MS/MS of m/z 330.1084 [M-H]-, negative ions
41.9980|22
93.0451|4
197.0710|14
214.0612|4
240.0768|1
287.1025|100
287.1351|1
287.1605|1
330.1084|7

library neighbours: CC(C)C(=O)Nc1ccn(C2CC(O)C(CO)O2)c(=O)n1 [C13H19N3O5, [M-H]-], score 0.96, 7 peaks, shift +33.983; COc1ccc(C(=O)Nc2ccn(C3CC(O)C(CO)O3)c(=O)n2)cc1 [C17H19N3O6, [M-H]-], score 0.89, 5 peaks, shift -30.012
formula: C16H17N3O5
fragments: 287.1025 C15H15N2O4-, 214.0612 C11H8N3O2-, 41.9980 CNO-
rdbe: 10
class: Nucleosides, nucleotides, and analogues > Pyrimidine nucleosides > Pyrimidine 2-deoxyribonucleosides
name: N4-Benzoyl-2'-deoxycytidine
smiles: N(C(=O)c1ccccc1)c1ccn(C2CC(O)C(CO)O2)c(=O)n1
instrument: Orbitrap ID-X
collision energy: NCE 30
